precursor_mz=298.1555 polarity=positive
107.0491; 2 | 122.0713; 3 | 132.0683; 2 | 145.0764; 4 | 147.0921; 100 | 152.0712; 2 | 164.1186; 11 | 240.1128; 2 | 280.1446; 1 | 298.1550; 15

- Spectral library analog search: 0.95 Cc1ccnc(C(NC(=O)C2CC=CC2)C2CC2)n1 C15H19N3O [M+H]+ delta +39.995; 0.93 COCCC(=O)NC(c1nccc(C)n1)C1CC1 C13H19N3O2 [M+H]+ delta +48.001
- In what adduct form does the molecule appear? [M+H]+
- Candidate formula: C17H19N3O2
- Known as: N-[cyclopropyl(4-methylpyrimidin-2-yl)methyl]-2-(4-hydroxyphenyl)acetamide
- Structure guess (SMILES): Cc1ccnc(C(NC(=O)Cc2ccc(O)cc2)C2CC2)n1
- Which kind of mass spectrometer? Bruker timsTOF Pro 2
- CE: 20 eV
- Collision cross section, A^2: 171.9
